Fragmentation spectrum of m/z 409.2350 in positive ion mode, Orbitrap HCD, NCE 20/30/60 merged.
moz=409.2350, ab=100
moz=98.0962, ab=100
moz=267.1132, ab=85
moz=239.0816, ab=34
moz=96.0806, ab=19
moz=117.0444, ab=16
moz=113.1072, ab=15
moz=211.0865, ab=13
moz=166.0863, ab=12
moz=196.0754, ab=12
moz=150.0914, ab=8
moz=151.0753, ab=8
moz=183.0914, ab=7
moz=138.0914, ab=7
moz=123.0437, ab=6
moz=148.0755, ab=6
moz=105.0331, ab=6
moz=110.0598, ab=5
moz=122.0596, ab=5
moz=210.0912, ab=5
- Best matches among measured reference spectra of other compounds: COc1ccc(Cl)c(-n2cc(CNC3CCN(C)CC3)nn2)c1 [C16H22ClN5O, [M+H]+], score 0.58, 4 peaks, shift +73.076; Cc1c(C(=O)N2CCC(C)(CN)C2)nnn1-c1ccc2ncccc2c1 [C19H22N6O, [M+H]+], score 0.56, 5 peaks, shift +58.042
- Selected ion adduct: [M+H]+
- Which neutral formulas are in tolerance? C22H28N6O2 (+0.9 ppm), C18H33FN2O7 (+1.3 ppm), C17H31F3N6S (-1.4 ppm), C22H36N2OS2 (+2.0 ppm), C11H31ClF2N10O2 (-2.6 ppm); 36 CHNOPSFCl formulas within 5 ppm
- Deduce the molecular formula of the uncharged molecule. C22H28N6O2
- For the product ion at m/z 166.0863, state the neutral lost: C13H17N5
- Proposed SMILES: CCOc1cc(CNCC2CCNCC2)ccc1Oc1nnnn1-c1ccccc1
